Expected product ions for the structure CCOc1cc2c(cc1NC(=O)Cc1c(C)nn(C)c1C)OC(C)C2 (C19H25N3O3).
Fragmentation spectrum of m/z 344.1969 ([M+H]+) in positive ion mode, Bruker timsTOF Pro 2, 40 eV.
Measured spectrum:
strong (>30%): 123.093 165.079
medium (5-30%): 151.088
weak (<5%): 82.066 164.072
